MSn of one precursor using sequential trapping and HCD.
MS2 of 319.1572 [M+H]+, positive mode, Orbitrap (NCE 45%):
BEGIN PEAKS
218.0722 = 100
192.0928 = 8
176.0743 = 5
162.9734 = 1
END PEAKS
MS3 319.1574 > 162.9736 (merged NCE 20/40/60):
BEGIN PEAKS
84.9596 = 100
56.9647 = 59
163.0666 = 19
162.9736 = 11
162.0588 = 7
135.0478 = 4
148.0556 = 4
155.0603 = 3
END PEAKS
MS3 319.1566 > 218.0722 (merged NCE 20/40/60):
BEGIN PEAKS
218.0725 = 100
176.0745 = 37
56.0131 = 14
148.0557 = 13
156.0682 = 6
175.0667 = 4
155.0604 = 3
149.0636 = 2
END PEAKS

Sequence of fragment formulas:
C16H20FN4O2+ -(C5H11NO)-> C11H9FN3O+
{"formula": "C16H19FN4O2", "smiles": "CC1(NC(=O)NCc2ccc(-n3ccnc3)c(F)c2)CCOC1"}
